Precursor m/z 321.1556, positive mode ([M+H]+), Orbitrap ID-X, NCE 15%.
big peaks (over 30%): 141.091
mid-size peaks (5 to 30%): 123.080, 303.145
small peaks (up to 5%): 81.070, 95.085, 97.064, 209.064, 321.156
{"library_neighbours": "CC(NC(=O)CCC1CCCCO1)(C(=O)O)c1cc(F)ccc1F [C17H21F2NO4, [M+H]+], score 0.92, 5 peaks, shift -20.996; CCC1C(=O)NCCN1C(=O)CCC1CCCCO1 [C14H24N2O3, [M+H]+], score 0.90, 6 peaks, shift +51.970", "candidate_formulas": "C13H22F2N4OS (+0.3 ppm), C15H20N4O4 (-0.4 ppm), C10H23F3N4O2S (-3.3 ppm), C12H21FN4O5 (-4.0 ppm), C8H17F5N8 (-4.1 ppm); 16 CHNOPSFCl formulas within 5 ppm", "formula": "C15H20N4O4", "fragments": "303.145 C15H19N4O3+, 141.091 C8H13O2+, 123.080 C8H11O+, 95.085 C7H11+", "smiles": "Cn1ncc2c(=O)[nH]c(COC(=O)CCC3CCCCO3)nc21"}
